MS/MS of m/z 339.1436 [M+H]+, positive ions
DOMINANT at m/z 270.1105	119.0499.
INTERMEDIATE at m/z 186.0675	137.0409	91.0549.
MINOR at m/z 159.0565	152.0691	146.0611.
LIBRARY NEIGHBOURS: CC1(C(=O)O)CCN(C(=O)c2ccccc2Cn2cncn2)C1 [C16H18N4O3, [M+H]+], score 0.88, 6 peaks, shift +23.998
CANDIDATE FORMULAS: C17H22O7 (-0.7 ppm), C16H17F3N4O (+2.6 ppm), C15H28Cl2N2S (+3.8 ppm), C10H19FN6O6 (+3.9 ppm); 56 CHNOPSFCl formulas within 10 ppm
FORMULA: C16H17F3N4O
SMILES: O=C(c1ccccc1Cn1cncn1)N1CCC(C(F)(F)F)CC1
INSTRUMENT: Bruker timsTOF Pro 2
COLLISION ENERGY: 40 eV
CCS: 178.1
